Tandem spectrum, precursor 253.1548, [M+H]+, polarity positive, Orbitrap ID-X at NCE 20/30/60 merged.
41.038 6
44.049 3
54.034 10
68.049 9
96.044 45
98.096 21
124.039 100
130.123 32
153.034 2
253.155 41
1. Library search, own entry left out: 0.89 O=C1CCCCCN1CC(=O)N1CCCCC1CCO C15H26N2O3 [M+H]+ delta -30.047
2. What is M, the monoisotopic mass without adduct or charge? 252.1474
3. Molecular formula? C13H20N2O3
4. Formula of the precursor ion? C13H21N2O3+
5. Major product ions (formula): 130.123 C7H16NO+, 124.039 C6H6NO2+, 98.096 C6H12N+, 96.044 C5H6NO+, 54.034 C3H4N+
6. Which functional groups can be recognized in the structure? amide; methoxy; piperidine
7. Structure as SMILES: COCC1CCN(C(=O)CCc2ccon2)CC1
